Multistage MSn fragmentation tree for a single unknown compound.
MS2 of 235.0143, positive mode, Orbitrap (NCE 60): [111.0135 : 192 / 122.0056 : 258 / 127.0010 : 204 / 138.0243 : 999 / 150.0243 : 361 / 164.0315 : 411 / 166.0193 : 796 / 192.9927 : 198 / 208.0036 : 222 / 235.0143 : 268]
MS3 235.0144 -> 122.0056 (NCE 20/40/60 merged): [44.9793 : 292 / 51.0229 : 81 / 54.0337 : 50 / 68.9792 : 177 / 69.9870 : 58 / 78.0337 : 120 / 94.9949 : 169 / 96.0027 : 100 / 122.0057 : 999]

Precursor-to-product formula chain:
C8H6F3N2OS+ -(C2H2F3NO)-> C6H4NS+
So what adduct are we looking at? [M+H]+
What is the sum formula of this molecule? C8H5F3N2OS
Likely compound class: Organoheterocyclic compounds > Benzothiazoles
Please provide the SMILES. Nc1nc2ccc(OC(F)(F)F)cc2s1
Identity: riluzole
